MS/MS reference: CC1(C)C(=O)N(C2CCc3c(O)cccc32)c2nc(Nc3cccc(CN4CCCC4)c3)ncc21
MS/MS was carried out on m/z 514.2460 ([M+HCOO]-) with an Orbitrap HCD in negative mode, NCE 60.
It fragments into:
strong (>30%): 336.1811 131.0500
medium (5-30%): 266.1161 321.1579 44.9980
weak (<5%): 298.1061
